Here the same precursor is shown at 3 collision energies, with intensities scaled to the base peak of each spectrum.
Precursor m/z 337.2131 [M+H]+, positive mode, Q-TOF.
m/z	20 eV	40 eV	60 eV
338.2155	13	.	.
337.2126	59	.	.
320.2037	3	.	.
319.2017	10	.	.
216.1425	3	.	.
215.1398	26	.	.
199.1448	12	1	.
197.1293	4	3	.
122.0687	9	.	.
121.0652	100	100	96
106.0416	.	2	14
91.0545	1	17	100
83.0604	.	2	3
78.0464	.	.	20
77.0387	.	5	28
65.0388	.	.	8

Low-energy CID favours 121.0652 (C8H9O+), whereas high-energy CID favours 91.0545 (C7H7+).
Fragments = 215.1398 C10H19N2O3+, 199.1448 C10H19N2O2+, 121.0652 C8H9O+, 106.0416 C7H6O+, 91.0545 C7H7+, 78.0464 C6H6+, 77.0387 C6H5+
Formula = C18H28N2O4
Smiles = COc1cccc(COCC(=O)N2CCN(CC(C)(C)O)CC2)c1
